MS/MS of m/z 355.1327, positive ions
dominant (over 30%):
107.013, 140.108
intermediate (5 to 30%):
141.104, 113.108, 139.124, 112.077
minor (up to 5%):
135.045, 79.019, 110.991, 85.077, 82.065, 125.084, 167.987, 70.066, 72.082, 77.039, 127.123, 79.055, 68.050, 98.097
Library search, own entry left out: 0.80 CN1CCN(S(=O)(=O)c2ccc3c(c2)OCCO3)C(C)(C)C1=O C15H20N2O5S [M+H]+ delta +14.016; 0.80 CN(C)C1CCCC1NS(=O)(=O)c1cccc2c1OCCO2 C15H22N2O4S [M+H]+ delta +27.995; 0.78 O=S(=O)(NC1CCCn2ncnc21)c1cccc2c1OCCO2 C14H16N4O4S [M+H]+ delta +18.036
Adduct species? [M+H]+
Formula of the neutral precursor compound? C16H22N2O5S
Substructure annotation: lactam; sulfonamide; benzene ring; piperazine
Output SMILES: CCN1CCN(S(=O)(=O)c2cccc3c2OCCO3)C(C)(C)C1=O
Instrument: Bruker timsTOF Pro 2
Which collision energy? 60 eV
CCS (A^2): 174.6
